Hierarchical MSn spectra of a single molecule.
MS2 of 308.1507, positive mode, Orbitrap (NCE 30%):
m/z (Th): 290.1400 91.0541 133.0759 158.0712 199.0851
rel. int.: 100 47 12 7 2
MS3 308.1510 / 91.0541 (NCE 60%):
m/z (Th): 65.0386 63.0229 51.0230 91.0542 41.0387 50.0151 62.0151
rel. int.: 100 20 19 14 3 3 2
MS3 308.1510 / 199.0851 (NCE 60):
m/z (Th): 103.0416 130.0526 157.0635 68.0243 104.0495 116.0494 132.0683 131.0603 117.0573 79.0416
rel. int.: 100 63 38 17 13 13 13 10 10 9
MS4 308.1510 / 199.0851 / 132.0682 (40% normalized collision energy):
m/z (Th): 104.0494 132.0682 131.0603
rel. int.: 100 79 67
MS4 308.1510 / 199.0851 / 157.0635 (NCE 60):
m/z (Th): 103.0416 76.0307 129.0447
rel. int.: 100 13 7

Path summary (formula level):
C17H18N5O+, minus C10H11N5O gives C7H7+
C17H18N5O+, minus C7H9O gives C10H9N5+, minus CH2N2 gives C9H7N3+
Question: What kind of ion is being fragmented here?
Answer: [M+H]+
Question: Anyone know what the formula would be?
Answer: C17H17N5O
Question: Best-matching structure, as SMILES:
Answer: Nc1nc(NCc2ccccc2)nc(-c2ccccc2CO)n1
Question: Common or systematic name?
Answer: Ogerin
